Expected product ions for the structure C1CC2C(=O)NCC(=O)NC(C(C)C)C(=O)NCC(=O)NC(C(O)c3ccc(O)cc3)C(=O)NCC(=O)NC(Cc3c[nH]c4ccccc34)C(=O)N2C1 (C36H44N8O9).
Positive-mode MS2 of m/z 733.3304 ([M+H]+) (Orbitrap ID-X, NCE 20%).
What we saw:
mz,intensity
219.0763,364
254.1498,163
311.1714,999
405.1560,141
424.1617,203
472.2191,303
497.2510,262
715.3201,233
